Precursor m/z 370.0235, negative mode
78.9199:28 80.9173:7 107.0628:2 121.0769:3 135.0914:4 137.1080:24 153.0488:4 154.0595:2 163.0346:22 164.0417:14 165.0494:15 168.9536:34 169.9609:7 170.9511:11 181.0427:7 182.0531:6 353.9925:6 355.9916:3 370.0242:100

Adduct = [M-H]-
Neutral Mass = 371.0303
Formula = C14H18BrN3O2S
Precursor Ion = C14H17BrN3O2S-
Groups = aniline nitrogen; sulfonamide; benzene ring; pyrazole; aryl bromide
Smiles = O=S(=O)(Nc1ccc(Br)cc1)c1c(CC)nn(C)c1CC
Instrument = Bruker timsTOF Pro 2
Collision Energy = 40 eV
Ccs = 176.6
